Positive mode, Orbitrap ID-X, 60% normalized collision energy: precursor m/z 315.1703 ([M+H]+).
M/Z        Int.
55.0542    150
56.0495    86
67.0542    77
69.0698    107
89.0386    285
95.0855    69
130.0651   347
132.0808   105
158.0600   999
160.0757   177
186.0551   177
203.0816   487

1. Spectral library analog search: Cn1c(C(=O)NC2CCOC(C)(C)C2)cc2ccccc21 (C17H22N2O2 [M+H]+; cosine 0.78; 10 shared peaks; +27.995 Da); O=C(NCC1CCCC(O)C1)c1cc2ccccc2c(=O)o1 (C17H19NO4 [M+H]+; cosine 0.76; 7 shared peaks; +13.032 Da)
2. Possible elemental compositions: C18H22N2O3 (-0.1 ppm), C13H23ClN6O (+2.7 ppm), C12H23N6O2P (+3.2 ppm), C11H19FN8O2 (+4.8 ppm); 17 CHNOPSFCl formulas within 5 ppm
3. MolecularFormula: C18H22N2O3
4. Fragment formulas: 203.0816 C11H11N2O2+, 158.0600 C10H8NO+, 130.0651 C9H8N+
5. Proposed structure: Cn1c(=O)cc(C(=O)NC2CCOC(C)(C)C2)c2ccccc21
